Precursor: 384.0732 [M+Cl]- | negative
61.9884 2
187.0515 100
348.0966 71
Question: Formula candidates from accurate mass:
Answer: C17H14F3N3O2 (0.0 ppm), C15H11N9O2 (+0.7 ppm), C15H19N5OS2 (+2.0 ppm), C13H26Cl2FNO2S (-2.1 ppm), C11H24FNO6S2 (+2.6 ppm); 45 CHNOPSFCl formulas within 5 ppm
Question: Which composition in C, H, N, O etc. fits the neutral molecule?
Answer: C17H14F3N3O2
Question: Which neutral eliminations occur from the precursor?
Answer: ClH (hydrogen chloride) to 348.0966
Question: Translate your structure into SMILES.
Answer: Cc1cc(C)n(CC(=O)Nc2ccccc2C(F)(F)F)c(=O)c1C#N
Question: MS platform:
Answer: Orbitrap ID-X
Question: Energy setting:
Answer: NCE 15
